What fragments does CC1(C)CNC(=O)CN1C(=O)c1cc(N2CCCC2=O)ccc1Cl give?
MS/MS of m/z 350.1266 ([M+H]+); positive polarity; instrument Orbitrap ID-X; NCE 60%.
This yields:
55.054 ... 203; 72.080 ... 295; 115.054 ... 72; 130.065 ... 72; 166.005 ... 178; 194.037 ... 737; 212.047 ... 129; 222.032 ... 999
